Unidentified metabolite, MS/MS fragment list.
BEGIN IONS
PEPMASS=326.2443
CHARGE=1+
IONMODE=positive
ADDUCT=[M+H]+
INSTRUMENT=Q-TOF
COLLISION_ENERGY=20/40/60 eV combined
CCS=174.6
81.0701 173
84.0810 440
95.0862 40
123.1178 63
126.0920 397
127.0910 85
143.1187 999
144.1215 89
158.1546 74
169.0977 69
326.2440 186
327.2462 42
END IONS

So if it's [M+H]+, the molecule itself is 326.2443 - 1.0073 = 325.2370 Da.
At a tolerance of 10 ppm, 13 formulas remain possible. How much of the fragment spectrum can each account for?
C10H31N9OS -0.6 ppm, 64%
C17H31N3O3 +1.5 ppm, 91%
C11H32N7O2P +4.7 ppm, 61%
C13H27N9O +9.7 ppm, 91%
Both C17H31N3O3 and C13H27N9O account for the product ions equally. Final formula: C17H31N3O3 (+1.5 ppm, RDBE 4).
Main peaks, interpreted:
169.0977 C8H13N2O2+, loss of C9H19NO
158.1546 C9H20NO+, loss of C8H12N2O2
143.1187 C7H15N2O+, loss of C10H17NO2
126.0920 C7H12NO+, loss of C10H20N2O2
123.1178 C9H15+, loss of C8H17N3O3
95.0862 C7H11+, loss of C10H21N3O3
84.0810 C5H10N+, loss of C12H22N2O3; tetrahydropyridinium (piperidine type)
81.0701 C6H9+, loss of C11H23N3O3
Interpreted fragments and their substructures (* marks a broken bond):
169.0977 *C(=O)NC1CCN(C(C)=O)CC1
158.1546 *NCC1(C(C)CCO)CCC1
143.1187 *NC1CCN(C(C)=O)CC1
126.0920 *C1CCN(C(C)=O)CC1
Correct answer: CC(=O)N1CCC(NC(=O)NCC2(C(C)CCO)CCC2)CC1 with formula C17H31N3O3
